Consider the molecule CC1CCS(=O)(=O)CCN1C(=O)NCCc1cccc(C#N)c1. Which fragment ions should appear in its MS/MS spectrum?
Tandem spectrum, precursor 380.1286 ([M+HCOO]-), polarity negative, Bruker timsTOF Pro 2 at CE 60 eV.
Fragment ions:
63.962 [78%] [O2S-] 64.970 [38%] [HO2S-] 90.985 [100%] [C2H3O2S-] 116.050 [3%] [C8H6N-] 136.040 [10%] 136.044 [28%] [C4H10NO2S-] 162.060 [26%] [C6H12NO2S-].
CCS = 195.6
